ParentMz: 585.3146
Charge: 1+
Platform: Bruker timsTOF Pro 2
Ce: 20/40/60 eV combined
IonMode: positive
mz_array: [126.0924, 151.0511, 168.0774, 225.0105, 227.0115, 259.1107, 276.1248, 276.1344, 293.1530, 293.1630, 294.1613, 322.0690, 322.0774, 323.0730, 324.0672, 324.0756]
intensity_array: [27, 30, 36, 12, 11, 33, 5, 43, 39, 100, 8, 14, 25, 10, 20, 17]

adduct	[2M+H]+
formula	C14H20N4O3
smiles	COc1ncc(NC(=O)C2CCCC(N)C2)cc1C(N)=O
